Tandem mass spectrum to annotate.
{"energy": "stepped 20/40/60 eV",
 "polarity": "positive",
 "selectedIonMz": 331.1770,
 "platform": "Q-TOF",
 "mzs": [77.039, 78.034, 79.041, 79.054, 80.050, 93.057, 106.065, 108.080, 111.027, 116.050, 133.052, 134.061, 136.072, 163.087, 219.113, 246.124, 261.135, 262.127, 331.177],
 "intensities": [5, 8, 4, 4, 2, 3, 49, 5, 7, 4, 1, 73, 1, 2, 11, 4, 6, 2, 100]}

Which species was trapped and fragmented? [M+H]+
Formula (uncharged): C17H22N4O3
Assigned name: 4-(3-ethylpyridine-4-carbonyl)-2-[5-(propan-2-yl)-1,2,4-oxadiazol-3-yl]morpholine
Proposed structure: CCc1cnccc1C(=O)N1CCOC(c2noc(C(C)C)n2)C1
